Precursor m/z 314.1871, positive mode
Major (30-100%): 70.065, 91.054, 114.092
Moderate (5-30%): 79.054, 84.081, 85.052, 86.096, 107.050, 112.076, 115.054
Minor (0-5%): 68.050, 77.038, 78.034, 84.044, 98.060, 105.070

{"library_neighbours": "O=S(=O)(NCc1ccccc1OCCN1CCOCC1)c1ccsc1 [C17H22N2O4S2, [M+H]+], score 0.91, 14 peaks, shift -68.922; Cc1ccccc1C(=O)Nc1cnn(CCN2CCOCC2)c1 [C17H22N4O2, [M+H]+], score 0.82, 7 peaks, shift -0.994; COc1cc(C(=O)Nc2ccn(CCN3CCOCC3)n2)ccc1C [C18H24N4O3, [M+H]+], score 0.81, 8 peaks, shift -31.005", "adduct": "[M+H]+", "candidate_formulas": "C18H23N3O2 (+2.5 ppm), C13H29FNO4P (-6.4 ppm), C13H23F4N3O (+6.7 ppm); 25 CHNOPSFCl formulas within 10 ppm", "formula": "C18H23N3O2", "fragments": "114.092 C6H12NO+, 91.054 C7H7+, 70.065 C4H8N+", "smiles": "c1ccc(NCc2ccccc2OCCN2CCOCC2)nc1", "instrument": "Bruker timsTOF Pro 2", "collision_energy": "60 eV", "ccs": "168.8"}
